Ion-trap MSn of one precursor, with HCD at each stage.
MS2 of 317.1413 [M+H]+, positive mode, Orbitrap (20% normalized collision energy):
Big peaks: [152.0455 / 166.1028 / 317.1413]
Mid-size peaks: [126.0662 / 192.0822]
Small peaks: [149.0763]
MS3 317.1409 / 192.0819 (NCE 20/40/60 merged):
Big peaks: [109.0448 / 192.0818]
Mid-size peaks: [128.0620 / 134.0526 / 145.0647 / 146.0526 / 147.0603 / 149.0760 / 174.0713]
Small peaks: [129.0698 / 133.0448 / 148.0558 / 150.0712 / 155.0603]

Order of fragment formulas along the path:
C16H18FN4O2+, minus C5H7N3O gives C11H11FNO+
- Neutral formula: C16H17FN4O2
- Structure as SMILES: COc1cc(NC(=O)N2CCc3cccc(F)c3C2C)ncn1
